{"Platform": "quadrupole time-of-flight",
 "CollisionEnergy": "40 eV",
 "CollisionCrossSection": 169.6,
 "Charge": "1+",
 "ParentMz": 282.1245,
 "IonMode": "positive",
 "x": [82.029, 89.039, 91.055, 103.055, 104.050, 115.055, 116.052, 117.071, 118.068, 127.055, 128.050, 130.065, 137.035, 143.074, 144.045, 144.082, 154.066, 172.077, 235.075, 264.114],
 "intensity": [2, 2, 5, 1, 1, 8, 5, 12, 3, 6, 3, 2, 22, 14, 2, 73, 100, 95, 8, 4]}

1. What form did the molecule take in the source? [M+H]+
2. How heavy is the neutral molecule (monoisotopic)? 281.1164
3. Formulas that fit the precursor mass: C16H15N3O2 (+2.8 ppm), C8H19N5O4S (+5.2 ppm), C8H20ClN7S (-6.1 ppm), C11H21FNO4P (-7.1 ppm); 21 CHNOPSFCl formulas within 10 ppm
4. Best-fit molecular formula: C16H15N3O2
5. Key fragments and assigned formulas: 172.077 C11H10NO+; 154.066 C11H8N+; 144.082 C10H10N+; 143.074 C10H9N+; 137.035 C6H5N2O2+
6. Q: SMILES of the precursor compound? CCn1c(C(=O)Nc2cnccc2O)cc2ccccc21
